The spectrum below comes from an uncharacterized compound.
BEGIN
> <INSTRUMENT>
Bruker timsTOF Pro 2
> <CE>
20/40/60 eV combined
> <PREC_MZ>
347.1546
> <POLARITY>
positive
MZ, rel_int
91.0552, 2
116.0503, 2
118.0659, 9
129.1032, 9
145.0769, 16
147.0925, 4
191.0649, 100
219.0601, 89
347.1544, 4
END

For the [M+H]+ case the neutral comes to 347.1546 - 1.0073 = 346.1473 Da.
Of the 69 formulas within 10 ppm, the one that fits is C17H22N4O2S (+2.8 ppm, RDBE 9).
Reading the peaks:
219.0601 C11H11N2OS+, loss of C6H12N2O
191.0649 C10H11N2S+, loss of C7H12N2O2
147.0925 C9H11N2+, loss of C8H12N2O2S
145.0769 C9H9N2+, loss of C8H14N2O2S
129.1032 C6H13N2O+, loss of C11H10N2OS
118.0659 C8H8N+, loss of C9H15N3O2S
Fragment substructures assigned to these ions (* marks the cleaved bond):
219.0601 *C(=O)CSc1nc(C)c(C)c(C)c1C#N
191.0649 *CSc1nc(C)c(C)c(C)c1C#N
147.0925 *c1nc(C)c(C)c(C)c1C#N
145.0769 *c1nc(C)c(C)c(C)c1C#N
The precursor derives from 1-{2-[(3-cyano-4,5,6-trimethylpyridin-2-yl)sulfanyl]acetyl}piperidine-3-carboxamide (C17H22N4O2S), SMILES C1CCC(C(N)=O)CN1C(=O)CSc1nc(C)c(C)c(C)c1C#N.
